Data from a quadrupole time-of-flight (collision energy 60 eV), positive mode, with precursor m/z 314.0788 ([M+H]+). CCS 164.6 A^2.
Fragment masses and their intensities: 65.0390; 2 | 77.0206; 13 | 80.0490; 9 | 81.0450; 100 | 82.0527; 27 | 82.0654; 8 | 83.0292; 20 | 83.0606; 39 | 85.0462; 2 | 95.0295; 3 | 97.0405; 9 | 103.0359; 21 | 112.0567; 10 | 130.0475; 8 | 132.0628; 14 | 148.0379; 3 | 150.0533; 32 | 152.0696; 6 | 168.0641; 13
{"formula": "C10H14F3N3O3S", "rdbe": "4", "groups": "alcohol, sulfonamide, piperidine, pyrazole, trifluoromethyl", "smiles": "Cn1nccc1S(=O)(=O)N1CCC(O)(C(F)(F)F)CC1"}
